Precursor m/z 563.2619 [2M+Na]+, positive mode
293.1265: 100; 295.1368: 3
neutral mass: 270.1368
formula: C16H18N2O2
fragments: 293.1265 C16H18N2NaO2+
instrument: Bruker timsTOF Pro 2
collision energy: 20 eV
ccs: 238.2
